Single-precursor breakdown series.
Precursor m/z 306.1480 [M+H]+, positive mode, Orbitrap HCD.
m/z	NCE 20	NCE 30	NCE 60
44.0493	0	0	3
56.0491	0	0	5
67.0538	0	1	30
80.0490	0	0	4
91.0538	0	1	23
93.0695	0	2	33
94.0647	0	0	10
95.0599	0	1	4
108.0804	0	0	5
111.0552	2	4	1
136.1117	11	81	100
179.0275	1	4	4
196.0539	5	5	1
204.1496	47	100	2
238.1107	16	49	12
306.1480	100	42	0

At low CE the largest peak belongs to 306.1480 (C15H21ClN5+); by high CE, 136.1117 (C9H14N+) is largest.
Product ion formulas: 238.1107 C12H17ClN3+, 204.1496 C12H18N3+, 136.1117 C9H14N+, 93.0695 C7H9+, 91.0538 C7H7+, 67.0538 C5H7+
Formula: C15H20ClN5
Annotation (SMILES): Clc1cnn(C2CC3CCC(C2)N3CCn2cccn2)c1
